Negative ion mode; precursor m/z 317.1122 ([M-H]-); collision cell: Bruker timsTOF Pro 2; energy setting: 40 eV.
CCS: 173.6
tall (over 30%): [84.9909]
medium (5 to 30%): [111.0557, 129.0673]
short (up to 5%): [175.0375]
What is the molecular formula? C14H17F3N2O3. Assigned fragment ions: 175.0375 C8H6F3O-; 129.0673 C5H9N2O2-; 111.0557 C5H7N2O-; 84.9909 CF3O-. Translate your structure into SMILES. O=C(NCCc1ccc(OC(F)(F)F)cc1)C1CC(O)CN1. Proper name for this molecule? 4-hydroxy-N-{2-[4-(trifluoromethoxy)phenyl]ethyl}pyrrolidine-2-carboxamide.
